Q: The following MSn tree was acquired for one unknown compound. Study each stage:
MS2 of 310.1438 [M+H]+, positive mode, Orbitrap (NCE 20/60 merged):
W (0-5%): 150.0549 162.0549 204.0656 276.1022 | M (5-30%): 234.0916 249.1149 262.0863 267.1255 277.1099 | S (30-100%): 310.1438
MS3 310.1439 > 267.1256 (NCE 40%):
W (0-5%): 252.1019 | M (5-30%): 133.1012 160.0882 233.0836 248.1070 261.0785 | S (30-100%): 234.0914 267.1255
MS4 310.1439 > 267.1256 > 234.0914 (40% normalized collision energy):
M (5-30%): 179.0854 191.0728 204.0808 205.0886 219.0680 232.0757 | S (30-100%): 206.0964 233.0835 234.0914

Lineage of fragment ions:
C19H20NO3+ -(C2H3O)-> C17H17NO2+ -(CH5O)-> C16H12NO+
Q: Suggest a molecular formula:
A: C19H19NO3
Q: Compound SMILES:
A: COc1ccc2c(=O)c(-c3c(C)cc(C)cc3C)c(O)[nH]c2c1
